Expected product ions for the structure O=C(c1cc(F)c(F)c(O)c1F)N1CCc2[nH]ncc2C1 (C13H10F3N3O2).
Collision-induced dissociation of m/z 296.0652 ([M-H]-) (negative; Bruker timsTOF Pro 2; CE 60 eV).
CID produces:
m/z (Th)|I(rel) (%)|annotation
78.998|19|
97.997|43|C5F2-
99.004|33|C5HF2-
106.993|7|
118.003|32|
125.992|31|
127.000|60|C6HF2O-
139.000|11|C7HF2O-
145.998|100|C6HF3O-
147.006|31|
172.002|7|C7HF3NO-
182.005|10|C8H2F2NO2-
Ion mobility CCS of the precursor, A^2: 175.3
